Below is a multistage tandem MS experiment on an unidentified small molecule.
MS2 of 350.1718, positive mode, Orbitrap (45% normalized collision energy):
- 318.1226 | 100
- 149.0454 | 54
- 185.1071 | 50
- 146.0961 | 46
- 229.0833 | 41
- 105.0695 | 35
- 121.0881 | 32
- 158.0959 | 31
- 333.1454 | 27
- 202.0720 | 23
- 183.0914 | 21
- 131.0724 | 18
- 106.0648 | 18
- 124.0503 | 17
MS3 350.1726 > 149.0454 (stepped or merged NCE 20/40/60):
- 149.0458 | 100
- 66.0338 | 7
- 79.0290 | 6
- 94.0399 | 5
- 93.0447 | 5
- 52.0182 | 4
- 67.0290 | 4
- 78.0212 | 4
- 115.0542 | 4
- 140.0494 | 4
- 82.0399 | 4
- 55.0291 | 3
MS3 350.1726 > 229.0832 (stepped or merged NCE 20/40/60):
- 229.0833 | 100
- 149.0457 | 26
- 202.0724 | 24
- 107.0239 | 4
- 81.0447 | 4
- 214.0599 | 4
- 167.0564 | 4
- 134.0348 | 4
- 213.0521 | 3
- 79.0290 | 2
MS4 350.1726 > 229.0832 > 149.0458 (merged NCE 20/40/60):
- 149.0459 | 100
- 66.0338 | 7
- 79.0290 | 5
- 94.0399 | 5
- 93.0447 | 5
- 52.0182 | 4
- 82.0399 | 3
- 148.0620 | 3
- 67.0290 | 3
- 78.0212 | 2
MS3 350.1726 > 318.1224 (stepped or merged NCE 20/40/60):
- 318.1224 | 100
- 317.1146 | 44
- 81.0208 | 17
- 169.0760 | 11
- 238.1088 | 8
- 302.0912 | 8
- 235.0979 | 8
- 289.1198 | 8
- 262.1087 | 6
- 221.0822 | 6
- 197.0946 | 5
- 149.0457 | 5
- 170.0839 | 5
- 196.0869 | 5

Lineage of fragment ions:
C18H20N7O+ -(C12H15N3)-> C6H5N4O+
C18H20N7O+ -(C8H11N)-> C10H9N6O+ -(C4H4N2)-> C6H5N4O+
C18H20N7O+ -(CH6N)-> C17H14N6O+
PRECURSOR_TYPE: [M+H]+
State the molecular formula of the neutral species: C18H19N7O
Structure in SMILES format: Cc1ccc(C)c(-n2ncc(Nc3nc4c(cnn4C)c(=O)[nH]3)c2C)c1
